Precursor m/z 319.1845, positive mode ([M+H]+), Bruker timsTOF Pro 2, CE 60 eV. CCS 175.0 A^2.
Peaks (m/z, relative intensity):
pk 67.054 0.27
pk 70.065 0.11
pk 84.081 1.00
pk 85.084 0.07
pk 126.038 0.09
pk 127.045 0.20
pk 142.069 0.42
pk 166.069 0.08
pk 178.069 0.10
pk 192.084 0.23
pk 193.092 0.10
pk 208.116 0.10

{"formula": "C18H26N2OS", "smiles": "CC(C)(C)c1csc(C2CCCCN2C(=O)C2CC=CC2)n1"}
